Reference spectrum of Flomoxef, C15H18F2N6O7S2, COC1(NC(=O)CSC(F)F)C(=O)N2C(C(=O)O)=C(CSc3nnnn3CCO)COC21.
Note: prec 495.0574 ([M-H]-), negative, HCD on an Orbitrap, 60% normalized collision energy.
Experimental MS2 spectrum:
[42.009,968], [71.978,110], [82.977,1000] CHF2S-, [83.025,200] C3H3N2O-, [85.040,216] C3H5N2O-, [102.001,311]
[138.001,150], [145.018,983]
